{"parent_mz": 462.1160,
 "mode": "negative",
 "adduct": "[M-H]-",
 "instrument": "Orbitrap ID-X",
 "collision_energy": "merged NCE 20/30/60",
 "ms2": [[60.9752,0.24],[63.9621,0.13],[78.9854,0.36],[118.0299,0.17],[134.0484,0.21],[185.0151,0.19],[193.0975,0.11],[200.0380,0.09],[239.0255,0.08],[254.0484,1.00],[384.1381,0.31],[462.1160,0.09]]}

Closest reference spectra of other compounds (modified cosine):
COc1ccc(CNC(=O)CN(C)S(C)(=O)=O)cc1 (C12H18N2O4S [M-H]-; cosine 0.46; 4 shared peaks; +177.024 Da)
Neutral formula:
C21H25N3O5S2
Best-matching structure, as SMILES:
O=C(NN=Cc1ccc(OC2CSC2)cc1)C(C)N(c1ccc(OC)cc1)S(C)(=O)=O
